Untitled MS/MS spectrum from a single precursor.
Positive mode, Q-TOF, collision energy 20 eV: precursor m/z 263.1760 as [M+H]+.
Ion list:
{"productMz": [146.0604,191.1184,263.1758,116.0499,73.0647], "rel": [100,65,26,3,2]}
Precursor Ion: C15H23N2O2+
Formula: C15H22N2O2
Rdbe: 6
Smiles: CCN(Cc1ccc(C#N)cc1OC)C(C)(C)CO
